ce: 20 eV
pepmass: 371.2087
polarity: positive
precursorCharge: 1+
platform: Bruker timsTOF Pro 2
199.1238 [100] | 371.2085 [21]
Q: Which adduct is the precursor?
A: [M+H]+
Q: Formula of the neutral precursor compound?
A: C20H26N4O3
Q: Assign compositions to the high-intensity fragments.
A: 199.1238 C13H15N2+
Q: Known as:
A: (2R,4R)-1-acetyl-N-{1-[4-(3,5-dimethyl-1H-pyrazol-1-yl)phenyl]ethyl}-4-hydroxypyrrolidine-2-carboxamide
Q: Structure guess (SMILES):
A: CC(=O)N1CC(O)CC1C(=O)NC(C)c1ccc(-n2nc(C)cc2C)cc1
